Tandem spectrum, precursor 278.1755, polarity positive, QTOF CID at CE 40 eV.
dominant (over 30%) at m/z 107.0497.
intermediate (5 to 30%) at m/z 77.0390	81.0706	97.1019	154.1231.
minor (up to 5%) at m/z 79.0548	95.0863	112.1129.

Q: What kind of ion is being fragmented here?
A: [M+H]+
Q: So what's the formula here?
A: C16H23NO3
Q: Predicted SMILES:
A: CN(Cc1ccc(O)cc1)C(=O)CC1CCCCC1O
